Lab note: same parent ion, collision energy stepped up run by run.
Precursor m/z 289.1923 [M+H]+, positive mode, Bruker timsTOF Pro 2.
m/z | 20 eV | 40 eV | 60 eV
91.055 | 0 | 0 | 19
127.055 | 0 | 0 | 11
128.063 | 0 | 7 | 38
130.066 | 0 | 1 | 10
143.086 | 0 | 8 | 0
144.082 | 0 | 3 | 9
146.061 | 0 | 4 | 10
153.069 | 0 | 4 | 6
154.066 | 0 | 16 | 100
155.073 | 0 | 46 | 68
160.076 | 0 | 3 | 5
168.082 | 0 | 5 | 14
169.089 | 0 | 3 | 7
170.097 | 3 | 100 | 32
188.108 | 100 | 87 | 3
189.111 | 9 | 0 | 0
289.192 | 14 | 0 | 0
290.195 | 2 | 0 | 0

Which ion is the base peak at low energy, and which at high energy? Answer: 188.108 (C12H14NO+) and 154.066 (C11H8N+), respectively.
Q: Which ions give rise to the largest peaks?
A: 188.108 C12H14NO+, 170.097 C12H12N+, 168.082 C12H10N+, 155.073 C11H9N+, 154.066 C11H8N+, 128.063 C10H8+, 127.055 C10H7+, 91.055 C7H7+
Q: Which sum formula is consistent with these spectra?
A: C17H24N2O2
Q: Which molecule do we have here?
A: 1-{2-[2-(methoxymethyl)azetidine-1-carbonyl]-4-methylphenyl}pyrrolidine
Q: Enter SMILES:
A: COCC1CCN1C(=O)c1cc(C)ccc1N1CCCC1
